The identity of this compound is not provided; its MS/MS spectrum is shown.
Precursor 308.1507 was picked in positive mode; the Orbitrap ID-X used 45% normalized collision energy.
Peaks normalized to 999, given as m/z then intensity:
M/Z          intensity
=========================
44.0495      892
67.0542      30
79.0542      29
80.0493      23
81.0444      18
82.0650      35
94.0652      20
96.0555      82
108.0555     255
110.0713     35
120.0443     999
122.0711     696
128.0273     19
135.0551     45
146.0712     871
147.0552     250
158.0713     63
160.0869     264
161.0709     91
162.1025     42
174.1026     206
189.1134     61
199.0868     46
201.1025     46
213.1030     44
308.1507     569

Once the [M+H]+ adduct is accounted for, M = 308.1507 - 1.0073 = 307.1434 Da.
5 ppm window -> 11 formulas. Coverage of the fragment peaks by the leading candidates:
C17H17N5O +0.4 ppm, 100%
C9H19ClFN9 -0.6 ppm, 76%
C14H18FN5O2 -3.4 ppm, 100%
Tie-break: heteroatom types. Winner C17H17N5O (+0.4 ppm, RDBE 12); runner-up C14H18FN5O2 needs more element kinds.
Consistent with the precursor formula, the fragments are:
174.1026 C10H12N3+, loss of C7H6N2O
161.0709 C9H9N2O+, loss of C8H9N3
160.0869 C9H10N3+, loss of C8H8N2O
147.0552 C8H7N2O+, loss of C9H11N3
146.0712 C8H8N3+, loss of C9H10N2O
122.0711 C6H8N3+, loss of C11H10N2O
120.0443 C7H6NO+, loss of C10H12N4
108.0555 C5H6N3+, loss of C12H12N2O
44.0495 C2H6N+, loss of C15H12N4O
This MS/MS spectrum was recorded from c1cnc(N2CC3CN(c4nc5ccccc5o4)CC3C2)nc1, which has the formula C17H17N5O.
Note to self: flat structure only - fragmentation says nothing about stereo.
